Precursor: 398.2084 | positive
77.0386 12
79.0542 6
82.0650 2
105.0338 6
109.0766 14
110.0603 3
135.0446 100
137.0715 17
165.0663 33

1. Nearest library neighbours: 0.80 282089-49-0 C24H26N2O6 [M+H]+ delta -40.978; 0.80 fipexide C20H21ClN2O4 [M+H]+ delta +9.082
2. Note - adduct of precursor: [M+H]+
3. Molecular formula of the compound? C22H27N3O4
4. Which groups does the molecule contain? urea, benzene ring, pyridine
5. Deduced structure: Cc1ccn(C)c(=O)c1NC(=O)N(Cc1ccc2c(c1)OCO2)C1CCCCC1
6. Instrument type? Bruker timsTOF Pro 2
7. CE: 60 eV
8. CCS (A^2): 196.2
